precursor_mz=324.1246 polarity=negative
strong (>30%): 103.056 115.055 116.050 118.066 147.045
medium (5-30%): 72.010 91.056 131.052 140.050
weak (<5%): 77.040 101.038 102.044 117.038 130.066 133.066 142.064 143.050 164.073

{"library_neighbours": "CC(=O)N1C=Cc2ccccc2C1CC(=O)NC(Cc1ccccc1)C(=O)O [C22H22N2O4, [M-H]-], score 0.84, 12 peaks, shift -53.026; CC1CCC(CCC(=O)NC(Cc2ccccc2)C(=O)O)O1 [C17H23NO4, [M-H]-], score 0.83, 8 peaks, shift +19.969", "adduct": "[M-H]-", "formula": "C19H19NO4", "fragments": "147.045 C9H7O2-, 118.066 C8H8N-, 116.050 C8H6N-, 115.055 C9H7-, 103.056 C8H7-", "rdbe": "11", "smiles": "O=C(CC1OCc2ccccc21)NC(Cc1ccccc1)C(=O)O", "name": "(2R)-2-[2-(1,3-dihydro-2-benzofuran-1-yl)acetamido]-3-phenylpropanoic acid", "instrument": "Bruker timsTOF Pro 2", "collision_energy": "60 eV", "ccs": "180.2"}
